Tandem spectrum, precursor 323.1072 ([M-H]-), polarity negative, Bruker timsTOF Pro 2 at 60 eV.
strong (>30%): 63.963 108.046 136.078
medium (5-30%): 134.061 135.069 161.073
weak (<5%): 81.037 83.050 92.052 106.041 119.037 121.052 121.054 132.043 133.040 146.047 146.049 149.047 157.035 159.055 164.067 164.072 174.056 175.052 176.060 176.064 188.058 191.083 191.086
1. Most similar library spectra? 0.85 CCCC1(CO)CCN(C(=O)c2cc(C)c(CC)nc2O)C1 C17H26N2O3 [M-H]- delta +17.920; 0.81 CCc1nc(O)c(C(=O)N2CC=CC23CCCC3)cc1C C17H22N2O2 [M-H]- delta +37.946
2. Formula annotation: C15H20N2O4S
3. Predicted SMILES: CCc1nc(O)c(C(=O)N2CC(C3CS(=O)(=O)C3)C2)cc1C
